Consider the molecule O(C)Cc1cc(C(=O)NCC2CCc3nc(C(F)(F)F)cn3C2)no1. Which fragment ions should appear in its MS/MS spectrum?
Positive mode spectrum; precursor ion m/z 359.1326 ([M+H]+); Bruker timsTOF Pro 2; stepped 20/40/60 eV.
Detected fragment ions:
{"peakList": [[140.035,7],[149.033,7],[150.040,12],[163.067,5],[168.050,6],[183.073,14],[189.064,12],[203.080,15],[226.080,16],[246.086,29],[339.127,8],[359.134,100]]}
Collision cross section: 176.4
